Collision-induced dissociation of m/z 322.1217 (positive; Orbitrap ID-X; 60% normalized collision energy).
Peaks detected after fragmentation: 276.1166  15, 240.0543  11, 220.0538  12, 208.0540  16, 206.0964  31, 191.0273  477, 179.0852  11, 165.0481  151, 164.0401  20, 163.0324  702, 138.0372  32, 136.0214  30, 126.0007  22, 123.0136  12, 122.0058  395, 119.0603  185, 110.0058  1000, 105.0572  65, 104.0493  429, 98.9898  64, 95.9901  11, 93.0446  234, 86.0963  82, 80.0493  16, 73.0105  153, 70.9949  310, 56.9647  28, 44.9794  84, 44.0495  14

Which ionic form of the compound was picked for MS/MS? [M+H]+. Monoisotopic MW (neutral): 321.1147. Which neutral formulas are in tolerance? C13H21FNO5P (+0.9 ppm), C15H19N3O3S (-0.9 ppm), C9H18F3N3O6 (-1.1 ppm), C7H21ClFN7O2S (-1.8 ppm), C12H17F2N3O5 (+2.5 ppm); 27 CHNOPSFCl formulas within 5 ppm. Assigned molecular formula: C15H19N3O3S. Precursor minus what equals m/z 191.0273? C6H13NO2. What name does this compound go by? EiM08-09945. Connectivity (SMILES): c1(C(=O)NC(CC(C)C)C(=O)O)sc(-n2cccc2)nc1C.
